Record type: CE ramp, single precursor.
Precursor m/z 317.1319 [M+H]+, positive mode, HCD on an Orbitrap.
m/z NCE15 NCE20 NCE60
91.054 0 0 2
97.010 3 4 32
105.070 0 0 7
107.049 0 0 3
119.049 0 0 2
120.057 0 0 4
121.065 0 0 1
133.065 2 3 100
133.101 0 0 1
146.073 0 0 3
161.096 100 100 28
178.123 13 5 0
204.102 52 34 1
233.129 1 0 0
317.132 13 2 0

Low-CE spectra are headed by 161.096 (C11H13O+); high-CE spectra are headed by 133.065 (C9H9O+).
- From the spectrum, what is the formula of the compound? C17H20N2O2S
- Report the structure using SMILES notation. CC(Cc1ccc2c(c1)CCO2)NC(=O)NCc1cccs1
